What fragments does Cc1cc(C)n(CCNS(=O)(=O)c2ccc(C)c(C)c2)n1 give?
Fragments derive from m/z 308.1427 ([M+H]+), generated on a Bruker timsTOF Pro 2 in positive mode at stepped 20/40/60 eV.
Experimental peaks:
77.039: 21 "C6H5+"
79.054: 20
97.076: 18 "C5H9N2+"
103.055: 15 "C8H7+"
105.070: 88 "C8H9+"
109.076: 13 "C6H9N2+"
123.091: 3 "C7H11N2+"
133.077: 2
136.087: 4 "C7H10N3+"
137.095: 10
153.038: 3 "C8H9OS+"
169.032: 10 "C8H9O2S+"
212.074: 14 "C10H14NO2S+"
308.143: 100 "C15H22N3O2S+"
Collision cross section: 171.4
